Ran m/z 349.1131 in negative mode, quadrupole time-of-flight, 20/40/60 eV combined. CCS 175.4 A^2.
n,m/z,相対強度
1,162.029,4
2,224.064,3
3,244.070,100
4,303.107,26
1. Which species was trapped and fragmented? [M+HCOO]-
2. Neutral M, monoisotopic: 304.1147
3. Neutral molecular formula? C12H15F3N4O2
4. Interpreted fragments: 303.107 C12H14F3N4O2-; 244.070 C10H9F3N3O-; 162.029 C5H3F3N3-
5. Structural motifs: amide; alcohol; piperidine; pyrimidine; trifluoromethyl
6. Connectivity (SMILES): NC(=O)CC1(O)CCCN(c2nccc(C(F)(F)F)n2)C1
